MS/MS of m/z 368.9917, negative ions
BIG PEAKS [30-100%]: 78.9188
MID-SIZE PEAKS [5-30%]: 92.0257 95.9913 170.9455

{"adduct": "[M-H]-", "formula": "C14H15BrN2O3S", "precursor_ion": "C14H14BrN2O3S-", "fragments": "95.9913 C4H2NS-; 92.0257 C6H4O-; 78.9188 Br-", "rdbe": "8", "smiles": "N(Cc1nc(CO)cs1)C(=O)C(C)Oc1ccc(Br)cc1", "instrument": "Bruker timsTOF Pro 2", "collision_energy": "60 eV", "ccs": "180.0"}
